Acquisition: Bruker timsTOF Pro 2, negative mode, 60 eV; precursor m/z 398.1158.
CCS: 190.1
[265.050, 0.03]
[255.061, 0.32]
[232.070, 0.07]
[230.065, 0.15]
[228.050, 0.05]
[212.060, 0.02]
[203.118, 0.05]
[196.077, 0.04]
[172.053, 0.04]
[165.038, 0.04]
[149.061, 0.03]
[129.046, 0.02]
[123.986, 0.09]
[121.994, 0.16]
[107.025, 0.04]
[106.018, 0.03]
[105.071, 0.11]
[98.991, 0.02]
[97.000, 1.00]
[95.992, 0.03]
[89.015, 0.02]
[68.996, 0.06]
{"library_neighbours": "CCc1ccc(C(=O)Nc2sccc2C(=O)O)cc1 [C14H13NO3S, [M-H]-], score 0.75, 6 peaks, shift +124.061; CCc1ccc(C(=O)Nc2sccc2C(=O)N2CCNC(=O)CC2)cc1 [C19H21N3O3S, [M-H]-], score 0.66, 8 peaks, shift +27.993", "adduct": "[M-H]-", "candidate_formulas": "C18H20F3N3O2S (+0.6 ppm), C26H16F3N (-1.0 ppm), C11H24ClF2N3O8 (+2.7 ppm), C13H15F6N7O (-2.9 ppm); 152 CHNOPSFCl formulas within 10 ppm", "formula": "C18H20F3N3O2S", "fragments": "230.065 C13H12NOS-, 121.994 C5H2N2S-, 97.000 C4H3NS-", "groups": "amide; primary amine; benzene ring; thiophene; trifluoromethyl", "smiles": "CCc1ccc(C(=O)Nc2sccc2C(=O)NC(CCN)C(F)(F)F)cc1"}
